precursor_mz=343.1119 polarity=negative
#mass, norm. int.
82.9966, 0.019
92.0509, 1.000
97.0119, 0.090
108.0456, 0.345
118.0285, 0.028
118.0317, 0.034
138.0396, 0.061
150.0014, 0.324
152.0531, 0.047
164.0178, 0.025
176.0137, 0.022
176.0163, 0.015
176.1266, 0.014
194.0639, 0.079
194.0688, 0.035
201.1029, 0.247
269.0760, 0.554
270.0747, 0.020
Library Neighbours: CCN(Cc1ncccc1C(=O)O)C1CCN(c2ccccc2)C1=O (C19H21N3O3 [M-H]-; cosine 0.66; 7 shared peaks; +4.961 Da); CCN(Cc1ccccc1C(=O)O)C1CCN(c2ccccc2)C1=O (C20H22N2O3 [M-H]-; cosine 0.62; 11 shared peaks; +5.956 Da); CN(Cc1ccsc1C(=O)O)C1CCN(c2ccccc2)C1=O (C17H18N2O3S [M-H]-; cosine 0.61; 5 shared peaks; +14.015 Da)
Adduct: [M-H]-
Formula: C18H20N2O3S
Smiles: CCN(Cc1ccsc1C(=O)O)C1CCN(c2ccccc2)C1=O
Instrument: Bruker timsTOF Pro 2
Collision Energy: 40 eV
Ccs: 184.3
